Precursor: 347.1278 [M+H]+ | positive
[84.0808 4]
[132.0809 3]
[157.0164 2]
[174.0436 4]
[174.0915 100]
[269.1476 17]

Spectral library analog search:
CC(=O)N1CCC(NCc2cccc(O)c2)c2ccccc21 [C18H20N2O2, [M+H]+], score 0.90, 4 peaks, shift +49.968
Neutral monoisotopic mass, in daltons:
346.1197
Formulas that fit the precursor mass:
C20H20F2OS (+0.7 ppm), C12H16F2N6O4 (+1.2 ppm), C17H19ClN4O2 (+2.5 ppm), C16H24Cl2N2O2 (-2.8 ppm), C12H20Cl2N8 (+5.0 ppm); 44 CHNOPSFCl formulas within 5 ppm
Chemical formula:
C17H19ClN4O2
Annotate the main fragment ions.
174.0915 C11H12NO+; 174.0436 C6H9ClN3O+; 84.0808 C5H10N+
Molecular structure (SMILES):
CC(=O)N1CCC(NC(=O)CCn2cc(Cl)cn2)c2ccccc21
Which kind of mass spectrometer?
Orbitrap ID-X
Energy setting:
NCE 20%
